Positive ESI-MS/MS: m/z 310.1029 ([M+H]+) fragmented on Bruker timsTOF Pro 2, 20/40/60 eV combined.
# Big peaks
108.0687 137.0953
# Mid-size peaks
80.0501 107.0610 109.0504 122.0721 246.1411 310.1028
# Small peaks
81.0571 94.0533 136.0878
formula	C14H16FN3O2S
smiles	CN(C)c1ncccc1NS(=O)(=O)Cc1ccccc1F
